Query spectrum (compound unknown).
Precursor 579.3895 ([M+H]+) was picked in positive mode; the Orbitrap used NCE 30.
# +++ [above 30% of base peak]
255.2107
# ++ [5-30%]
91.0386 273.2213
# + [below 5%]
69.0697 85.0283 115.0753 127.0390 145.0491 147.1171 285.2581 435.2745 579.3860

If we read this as [M+H]+, the neutral should be 579.3895 - 1.0073 = 578.3822 Da.
Candidate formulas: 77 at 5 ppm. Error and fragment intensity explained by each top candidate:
C33H54O8 +0.6 ppm, 100%
C34H58O3S2 -0.9 ppm, 98%
C34H50N4O4 -1.7 ppm, 100%
Rather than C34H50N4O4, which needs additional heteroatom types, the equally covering C33H54O8 is selected (+0.6 ppm, RDBE 7).
Product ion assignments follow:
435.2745 C25H39O6+, loss of C8H16O2
273.2213 C19H29O+, loss of C14H26O7
255.2107 C19H27+, loss of C14H28O8
147.1171 C11H15+, loss of C22H40O8
91.0386 C3H7O3+, loss of C30H48O5
Cleaved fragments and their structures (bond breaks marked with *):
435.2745 *C1CC2C3CCC4CC(OC5OC(CO)C(O)C(O)C5O)CCC4(C)C3CCC2(C)C1*
Matched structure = TIMOSAPONIN A1, C33H54O8, CC1CCC2(OC1)OC1CC3C4CCC5CC(OC6OC(CO)C(O)C(O)C6O)CCC5(C)C4CCC3(C)C1C2C
Which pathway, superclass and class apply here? Terpenoids / Steroids
